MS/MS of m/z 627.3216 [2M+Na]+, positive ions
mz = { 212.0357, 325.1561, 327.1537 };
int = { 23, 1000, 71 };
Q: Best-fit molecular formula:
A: C14H26N2O3S
Q: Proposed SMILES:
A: CC(N(C)C(=O)NCC1CCS(=O)(=O)CC1)C1(C)CC1
Q: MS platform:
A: Bruker timsTOF Pro 2
Q: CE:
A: stepped 20/40/60 eV
Q: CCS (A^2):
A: 241.6
